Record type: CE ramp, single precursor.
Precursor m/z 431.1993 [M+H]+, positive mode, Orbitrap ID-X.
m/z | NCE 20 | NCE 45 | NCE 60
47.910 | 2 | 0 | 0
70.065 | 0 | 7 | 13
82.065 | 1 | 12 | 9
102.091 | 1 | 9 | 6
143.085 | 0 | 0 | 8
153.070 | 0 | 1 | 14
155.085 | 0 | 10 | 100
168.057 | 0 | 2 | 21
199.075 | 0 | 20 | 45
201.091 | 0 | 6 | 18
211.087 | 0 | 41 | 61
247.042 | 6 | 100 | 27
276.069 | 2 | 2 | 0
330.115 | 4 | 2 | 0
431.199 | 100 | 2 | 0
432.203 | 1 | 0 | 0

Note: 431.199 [C23H31N2O4S+] is the top peak at low CE, replaced by 155.085 [C12H11+] once the energy is high.
Fragments: 247.042 C13H11O3S+, 168.057 C12H8O+, 155.085 C12H11+, 153.070 C12H9+, 82.065 C5H8N+, 70.065 C4H8N+
Formula: C23H30N2O4S
Smiles: COC1CCN(C2CCN(S(=O)(=O)c3ccc(Oc4cccc(C)c4)cc3)CC2)C1
